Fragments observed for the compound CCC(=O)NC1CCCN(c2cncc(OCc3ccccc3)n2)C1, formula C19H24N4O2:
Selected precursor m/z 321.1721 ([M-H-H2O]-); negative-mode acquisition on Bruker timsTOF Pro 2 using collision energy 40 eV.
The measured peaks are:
over 30%: 95.0618 [C5H7N2-], 225.1032 [C14H13N2O-], 321.1731 [C19H21N4O-] | 5 to 30%: 115.0428, 171.0562 [C10H7N2O-], 197.0723 [C12H9N2O-] | up to 5%: 116.0505, 143.0366
Ion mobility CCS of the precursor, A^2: 182.1
